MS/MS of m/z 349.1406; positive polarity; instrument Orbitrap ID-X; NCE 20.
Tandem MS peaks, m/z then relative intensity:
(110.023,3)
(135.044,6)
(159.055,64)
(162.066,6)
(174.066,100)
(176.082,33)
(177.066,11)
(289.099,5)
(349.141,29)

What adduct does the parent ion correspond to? [M+H]+
Neutral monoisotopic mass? 348.1335
Assigned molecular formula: C18H16N6O2
Annotate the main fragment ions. 176.082 C9H10N3O+, 174.066 C9H8N3O+, 162.066 C8H8N3O+, 159.055 C9H7N2O+
Compound: 7-[(1-methyl-1H-indazol-3-yl)carbonyl]-5,6,7,8-tetrahydropyrazolo[1,5-a]pyrido[4,3-d]pyrimidin-9(1H)-one
Candidate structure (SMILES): c1(=O)c2c(nc3cc[nH]n13)CCN(C(=O)c1nn(C)c3ccccc13)C2
